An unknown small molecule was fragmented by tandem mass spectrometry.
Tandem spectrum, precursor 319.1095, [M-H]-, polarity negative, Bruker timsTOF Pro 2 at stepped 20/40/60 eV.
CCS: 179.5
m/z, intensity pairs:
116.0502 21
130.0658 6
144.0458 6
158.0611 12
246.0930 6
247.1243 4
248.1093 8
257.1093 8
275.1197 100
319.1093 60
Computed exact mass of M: 320.1161. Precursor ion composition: C19H15N2O3-. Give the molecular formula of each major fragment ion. 275.1197 C18H15N2O-; 257.1093 C18H13N2-; 248.1093 C17H14NO-; 246.0930 C17H12NO-; 158.0611 C10H8NO-; 144.0458 C9H6NO-; 130.0658 C9H8N-; 116.0502 C8H6N-. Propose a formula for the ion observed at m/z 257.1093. C18H13N2-. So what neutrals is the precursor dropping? CO2 (carbon dioxide) to 275.1197. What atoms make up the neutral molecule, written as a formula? C19H16N2O3. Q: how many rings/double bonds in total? 13. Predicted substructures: carboxylic acid; amide; nitrile; benzene ring. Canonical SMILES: N#CCc1cccc(C(=O)N2Cc3ccccc3CC2C(=O)O)c1.
